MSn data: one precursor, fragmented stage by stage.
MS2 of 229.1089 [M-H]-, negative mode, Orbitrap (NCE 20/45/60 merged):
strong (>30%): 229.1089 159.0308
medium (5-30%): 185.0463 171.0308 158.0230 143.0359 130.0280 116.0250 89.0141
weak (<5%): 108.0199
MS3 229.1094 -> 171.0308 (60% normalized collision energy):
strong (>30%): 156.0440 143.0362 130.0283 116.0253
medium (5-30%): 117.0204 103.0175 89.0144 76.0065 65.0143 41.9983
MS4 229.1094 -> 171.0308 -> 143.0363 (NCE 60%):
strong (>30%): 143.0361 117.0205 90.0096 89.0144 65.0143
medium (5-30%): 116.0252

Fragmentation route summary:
C12H13N4O- -(C4H10)-> C8H3N4O- -(CO)-> C7H3N4-
FORMULA	C12H14N4O
CLASS	Organoheterocyclic compounds / Imidazopyrazines
NAME	Tirasemtiv
SMILES	C#Cc1cnc2[nH]c(=O)n(C(CC)CC)c2n1
